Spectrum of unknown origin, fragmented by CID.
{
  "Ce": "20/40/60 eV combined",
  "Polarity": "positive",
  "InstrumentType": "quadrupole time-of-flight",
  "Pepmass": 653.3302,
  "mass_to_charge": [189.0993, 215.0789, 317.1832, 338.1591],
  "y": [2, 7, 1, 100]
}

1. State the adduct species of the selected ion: [2M+Na]+
2. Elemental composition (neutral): C16H21N5O2
3. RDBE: 9
4. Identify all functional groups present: amide, imidazole
5. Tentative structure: CCn1ccnc1C1OCCC1C(=O)Nc1cc(C)c(C)nn1
